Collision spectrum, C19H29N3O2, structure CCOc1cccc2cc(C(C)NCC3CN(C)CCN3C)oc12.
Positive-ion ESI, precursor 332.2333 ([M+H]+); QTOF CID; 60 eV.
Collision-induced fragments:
peak 189.0923 25 C12H13O2+ | peak 161.0605 88 C10H9O2+ | peak 160.0527 15 | peak 143.0495 13 C10H7O+ | peak 133.0654 47 C9H9O+ | peak 132.0576 21 | peak 131.0496 12 C9H7O+ | peak 115.0551 51 C9H7+ | peak 107.0500 4 C7H7O+ | peak 105.0703 100 C8H9+ | peak 103.0548 22 C8H7+ | peak 91.0547 5 C7H7+ | peak 84.0809 3 C5H10N+ | peak 79.0545 17 C6H7+ | peak 77.0392 14 C6H5+
